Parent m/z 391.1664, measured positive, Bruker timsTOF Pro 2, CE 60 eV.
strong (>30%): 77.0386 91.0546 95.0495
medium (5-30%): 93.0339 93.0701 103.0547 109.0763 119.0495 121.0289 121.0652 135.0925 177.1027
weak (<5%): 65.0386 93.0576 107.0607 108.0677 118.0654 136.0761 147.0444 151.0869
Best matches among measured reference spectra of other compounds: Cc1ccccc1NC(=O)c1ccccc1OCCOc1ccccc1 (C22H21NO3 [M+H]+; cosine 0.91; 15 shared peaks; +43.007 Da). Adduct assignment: [M+H]+. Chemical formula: C23H22N2O4. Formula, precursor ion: C23H23N2O4+. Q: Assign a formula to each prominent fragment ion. 121.0289 C7H5O2+, 103.0547 C8H7+, 95.0495 C6H7O+, 91.0546 C7H7+, 77.0386 C6H5+. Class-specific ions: 77.0386 = phenyl. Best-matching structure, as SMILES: c1ccccc1OCCOc1ccccc1C(=O)Nc1ccc(NC(C)=O)cc1. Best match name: N-(4-acetamidophenyl)-2-(2-phenoxyethoxy)benzamide.
